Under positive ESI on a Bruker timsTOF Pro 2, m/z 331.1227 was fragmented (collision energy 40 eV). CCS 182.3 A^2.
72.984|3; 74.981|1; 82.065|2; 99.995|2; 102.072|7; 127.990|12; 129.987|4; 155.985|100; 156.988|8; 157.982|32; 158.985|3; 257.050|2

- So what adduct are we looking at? [M+H]+
- Empirical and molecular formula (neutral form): C15H20ClFN2O3
- Structure, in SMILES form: CC(C)COc1ncc(C(=O)N2CC(F)CC2CO)cc1Cl
